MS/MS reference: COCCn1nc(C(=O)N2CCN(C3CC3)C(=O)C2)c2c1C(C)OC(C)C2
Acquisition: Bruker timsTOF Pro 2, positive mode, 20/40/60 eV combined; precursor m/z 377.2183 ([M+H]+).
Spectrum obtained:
**intense, over 30%** 237.124 377.219
**moderate, 5 to 30%** 135.056 179.083 193.098
**faint, up to 5%** 280.166 349.224 359.208
CCS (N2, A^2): 189.9
